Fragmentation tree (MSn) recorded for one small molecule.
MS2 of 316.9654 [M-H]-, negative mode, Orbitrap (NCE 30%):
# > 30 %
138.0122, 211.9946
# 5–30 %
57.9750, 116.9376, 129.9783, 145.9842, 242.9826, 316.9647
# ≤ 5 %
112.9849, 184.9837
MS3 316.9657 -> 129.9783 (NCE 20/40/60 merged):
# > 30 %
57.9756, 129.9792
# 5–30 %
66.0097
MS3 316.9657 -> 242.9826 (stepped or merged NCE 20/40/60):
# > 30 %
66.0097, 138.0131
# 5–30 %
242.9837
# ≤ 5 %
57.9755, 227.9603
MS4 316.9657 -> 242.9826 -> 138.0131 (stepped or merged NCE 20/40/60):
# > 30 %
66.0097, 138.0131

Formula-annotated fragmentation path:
C9H9N4OS4- -(C5H5N3OS2)-> C4H4NS2-
C9H9N4OS4- -(C2H2OS)-> C7H7N4S3-
{"formula": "C9H10N4OS4", "smiles": "CSc1nnc(NC(=O)CSc2nc(C)cs2)s1"}
